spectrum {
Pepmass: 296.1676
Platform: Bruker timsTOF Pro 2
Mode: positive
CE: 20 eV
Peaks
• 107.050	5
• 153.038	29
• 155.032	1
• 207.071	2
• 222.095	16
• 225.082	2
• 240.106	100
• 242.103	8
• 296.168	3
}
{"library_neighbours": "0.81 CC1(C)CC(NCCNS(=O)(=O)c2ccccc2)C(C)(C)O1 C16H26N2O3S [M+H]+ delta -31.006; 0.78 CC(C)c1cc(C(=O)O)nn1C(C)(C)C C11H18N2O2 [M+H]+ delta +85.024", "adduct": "[M+H]+", "neutral_mass": "295.1606", "formula": "C16H25NO2S", "smiles": "CS(=O)c1ccc(CNC2CC(C)(C)OC2(C)C)cc1"}
